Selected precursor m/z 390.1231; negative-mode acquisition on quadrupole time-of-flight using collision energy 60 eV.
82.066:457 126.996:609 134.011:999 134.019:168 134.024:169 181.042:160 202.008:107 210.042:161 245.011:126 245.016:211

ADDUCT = [M-H]-
FORMULA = C19H22ClN3O4
RDBE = 10
SMILES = O(CCO)C1CCCN(C(=O)Nc2ccnc(Oc3ccccc3Cl)c2)C1
